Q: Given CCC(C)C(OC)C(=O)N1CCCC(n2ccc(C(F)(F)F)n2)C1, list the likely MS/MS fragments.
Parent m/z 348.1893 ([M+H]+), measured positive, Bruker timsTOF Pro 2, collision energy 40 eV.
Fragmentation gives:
**over 30%** 84.082 [C5H10N+] / 101.097 [C6H13O+] / 152.144 [C10H18N+]
**5 to 30%** 69.071 [C5H9+] / 123.105 [C8H13N+] / 220.107 [C9H13F3N3+] / 246.086 [C10H11F3N3O+] / 288.169 [C14H21F3N3+]
